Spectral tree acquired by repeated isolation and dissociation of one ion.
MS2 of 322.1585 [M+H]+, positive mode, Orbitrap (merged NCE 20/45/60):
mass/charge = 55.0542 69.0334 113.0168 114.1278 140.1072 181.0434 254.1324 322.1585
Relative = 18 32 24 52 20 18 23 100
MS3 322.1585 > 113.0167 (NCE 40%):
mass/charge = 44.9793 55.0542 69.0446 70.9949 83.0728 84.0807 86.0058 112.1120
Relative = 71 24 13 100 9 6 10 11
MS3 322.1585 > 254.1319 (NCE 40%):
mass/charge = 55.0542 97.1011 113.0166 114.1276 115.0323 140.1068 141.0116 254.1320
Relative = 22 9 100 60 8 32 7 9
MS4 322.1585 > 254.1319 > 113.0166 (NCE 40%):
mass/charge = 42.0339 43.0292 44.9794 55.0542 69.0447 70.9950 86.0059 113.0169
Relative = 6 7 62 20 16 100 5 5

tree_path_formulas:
C16H24N3O2S+ -(C12H19NO2)-> C4H5N2S+
C16H24N3O2S+ -(C4H4O)-> C12H20N3OS+ -(C8H15NO)-> C4H5N2S+
Which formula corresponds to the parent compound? C16H23N3O2S. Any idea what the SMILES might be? CCC1CCCCN1C(=O)Cc1csc(NC(=O)C2CC2)n1.
